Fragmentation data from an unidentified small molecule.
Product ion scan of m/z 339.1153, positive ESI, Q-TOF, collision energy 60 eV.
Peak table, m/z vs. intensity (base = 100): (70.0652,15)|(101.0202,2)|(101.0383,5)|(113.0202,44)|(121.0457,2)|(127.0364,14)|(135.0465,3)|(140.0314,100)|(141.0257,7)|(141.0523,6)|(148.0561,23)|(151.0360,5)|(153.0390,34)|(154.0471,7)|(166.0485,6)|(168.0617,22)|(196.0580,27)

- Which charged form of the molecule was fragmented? [M+H]+
- Formula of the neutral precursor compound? C16H16F2N2O4
- Elucidated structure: O=C(O)C1CCCN1C(=O)C1CCN(c2ccc(F)c(F)c2)C1=O
